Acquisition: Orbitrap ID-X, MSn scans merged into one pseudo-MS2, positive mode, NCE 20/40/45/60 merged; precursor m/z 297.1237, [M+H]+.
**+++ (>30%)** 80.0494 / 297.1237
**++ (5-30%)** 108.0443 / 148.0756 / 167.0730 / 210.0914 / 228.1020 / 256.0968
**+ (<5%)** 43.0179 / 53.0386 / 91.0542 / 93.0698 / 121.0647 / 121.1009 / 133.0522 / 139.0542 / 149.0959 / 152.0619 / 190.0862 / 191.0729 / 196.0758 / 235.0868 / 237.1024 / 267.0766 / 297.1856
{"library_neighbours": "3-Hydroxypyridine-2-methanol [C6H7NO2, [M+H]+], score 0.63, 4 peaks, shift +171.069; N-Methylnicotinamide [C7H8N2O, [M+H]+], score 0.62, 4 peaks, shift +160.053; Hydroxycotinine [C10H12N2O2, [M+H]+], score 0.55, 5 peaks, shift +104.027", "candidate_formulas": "C17H16N2O3 (+1.1 ppm), C9H20N4O5S (+3.3 ppm), C12H17ClN6O (+4.0 ppm); 17 CHNOPSFCl formulas within 5 ppm", "formula": "C17H16N2O3", "fragments": "237.1024 C15H13N2O+, 167.0730 C12H9N+, 148.0756 C9H10NO+, 108.0443 C6H6NO+, 80.0494 C5H6N+", "diagnostic_ions": "91.0542 = benzyl/tropylium", "class": "Phenols / 1-hydroxy-4-unsubstituted benzenoids", "smiles": "Cc1noc(C)c1-c1cc(O)cc(C(O)c2cccnc2)c1", "name": "OXFBD04"}
